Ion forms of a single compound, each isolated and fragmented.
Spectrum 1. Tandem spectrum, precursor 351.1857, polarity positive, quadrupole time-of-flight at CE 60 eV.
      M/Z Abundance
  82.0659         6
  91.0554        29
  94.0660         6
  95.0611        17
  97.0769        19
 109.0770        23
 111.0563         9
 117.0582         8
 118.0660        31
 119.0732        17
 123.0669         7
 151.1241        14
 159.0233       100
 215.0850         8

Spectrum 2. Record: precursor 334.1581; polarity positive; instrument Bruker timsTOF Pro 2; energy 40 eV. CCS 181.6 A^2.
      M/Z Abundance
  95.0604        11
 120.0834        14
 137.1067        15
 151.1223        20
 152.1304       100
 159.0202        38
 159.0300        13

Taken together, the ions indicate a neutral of 350.1784 from 351.1857 as [M+H]+; 350.1774 from 334.1581 as [M+H-NH3]+.
1. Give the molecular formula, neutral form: C17H26N4O2S
2. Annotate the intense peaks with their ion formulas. from the [M+H-NH3]+ precursor, 152.1304 C9H16N2+; 151.1223 C9H15N2+; 137.1067 C8H13N2+; 95.0604 C5H7N2+
3. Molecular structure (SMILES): Cc1nn(CC(C)C)c(C)c1S(=O)(=O)NCC(N)c1ccccc1
4. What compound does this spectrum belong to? N-(2-amino-2-phenylethyl)-3,5-dimethyl-1-(2-methylpropyl)-1H-pyrazole-4-sulfonamide
